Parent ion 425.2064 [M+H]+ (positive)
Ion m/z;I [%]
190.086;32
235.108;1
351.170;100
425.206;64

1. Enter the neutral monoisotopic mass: 424.1998
2. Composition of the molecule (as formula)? C24H28N2O5
3. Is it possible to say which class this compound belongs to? Carboxylic acids and derivatives / Amino acids, peptides, and analogues
4. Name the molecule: benazepril
5. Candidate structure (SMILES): CCOC(=O)C(CCc1ccccc1)NC1CCc2ccccc2N(CC(=O)O)C1=O
6. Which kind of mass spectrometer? Orbitrap ID-X
7. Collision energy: 20% (normalized)
